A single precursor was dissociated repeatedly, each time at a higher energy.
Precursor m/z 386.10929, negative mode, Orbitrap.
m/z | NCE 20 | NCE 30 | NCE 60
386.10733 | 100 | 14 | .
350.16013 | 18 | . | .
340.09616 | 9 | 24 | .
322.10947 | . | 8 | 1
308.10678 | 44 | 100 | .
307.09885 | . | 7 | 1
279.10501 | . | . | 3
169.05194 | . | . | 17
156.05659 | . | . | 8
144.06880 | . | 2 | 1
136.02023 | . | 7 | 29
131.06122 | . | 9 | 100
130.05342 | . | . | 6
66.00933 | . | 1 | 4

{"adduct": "[M-H]-", "fragments": "308.10678 C17H13FN4O-, 169.05194 C9H5N4-", "formula": "C18H18FN5O2S", "smiles": "COc1cc(F)ccc1-c1ncnc(Nc2cccc(CS(C)(=N)=O)c2)n1", "name": "Atuveciclib"}
